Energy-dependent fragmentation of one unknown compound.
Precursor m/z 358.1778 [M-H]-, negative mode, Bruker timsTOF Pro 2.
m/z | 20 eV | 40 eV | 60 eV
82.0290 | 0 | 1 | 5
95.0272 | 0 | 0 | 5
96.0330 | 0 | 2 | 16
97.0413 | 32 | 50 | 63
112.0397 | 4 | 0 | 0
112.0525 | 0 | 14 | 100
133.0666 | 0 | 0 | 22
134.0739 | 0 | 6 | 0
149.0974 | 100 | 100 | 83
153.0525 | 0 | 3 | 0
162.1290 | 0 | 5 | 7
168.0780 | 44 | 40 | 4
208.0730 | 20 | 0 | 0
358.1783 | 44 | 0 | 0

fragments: 208.0730 C9H10N3O3-, 168.0780 C7H10N3O2-, 149.0974 C10H13O-, 133.0666 C9H9O-, 97.0413 C4H5N2O-, 96.0330 C4H4N2O-
formula: C19H25N3O4
smiles: Cc1cc(NC(=O)CN(C)C(=O)COc2ccc(C(C)C)c(C)c2)no1
